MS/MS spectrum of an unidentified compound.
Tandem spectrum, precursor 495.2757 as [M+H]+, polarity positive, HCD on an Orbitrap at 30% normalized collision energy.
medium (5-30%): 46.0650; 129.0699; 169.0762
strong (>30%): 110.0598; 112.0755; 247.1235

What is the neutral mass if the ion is [M+H]+? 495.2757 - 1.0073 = 494.2684 Da.
Formula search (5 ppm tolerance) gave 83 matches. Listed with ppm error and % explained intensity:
C24H39F4N2O2P -0.2 ppm, 95%
C22H36FN8O2P +0.3 ppm, 100%
C31H34N4O2 +0.5 ppm, 100%
C28H35FN4O3 -1.8 ppm, 100%
Fragment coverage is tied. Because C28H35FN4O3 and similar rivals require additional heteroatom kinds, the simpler C31H34N4O2 is chosen (+0.5 ppm; RDBE 17).
Subformula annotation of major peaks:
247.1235 C17H15N2+, loss of C14H20N2O2
169.0762 C11H9N2+, loss of C20H26N2O2
129.0699 C10H9+, loss of C21H26N4O2
112.0755 C6H10NO+, loss of C25H25N3O
110.0598 C6H8NO+, loss of C25H27N3O
46.0650 C2H8N+, loss of C29H27N3O2
Structure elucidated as CCC(=C(c1ccc(OCCNCC=CC(=O)N(C)C)cc1)c1ccc2[nH]ncc2c1)c1ccccc1; its formula is C31H34N4O2.
